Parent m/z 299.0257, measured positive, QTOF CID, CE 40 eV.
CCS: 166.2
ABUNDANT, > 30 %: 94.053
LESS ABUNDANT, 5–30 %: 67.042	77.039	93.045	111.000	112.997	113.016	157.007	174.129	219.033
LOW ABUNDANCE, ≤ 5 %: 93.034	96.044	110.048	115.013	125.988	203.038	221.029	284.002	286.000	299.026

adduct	[M+H]+
neutral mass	298.0179
fragments	157.007 C5H5N2O2S+; 111.000 C6H4Cl+; 94.053 C5H6N2+; 93.045 C5H5N2+; 77.039 C6H5+
diagnostic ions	77.039 = phenyl
formula	C12H11ClN2O3S
groups	methoxy; aniline nitrogen; sulfonamide; benzene ring; pyridine; aryl chloride
smiles	n1ccc(NS(=O)(=O)c2cc(Cl)ccc2OC)cc1
name	5-chloro-2-methoxy-N-(pyridin-4-yl)benzene-1-sulfonamide
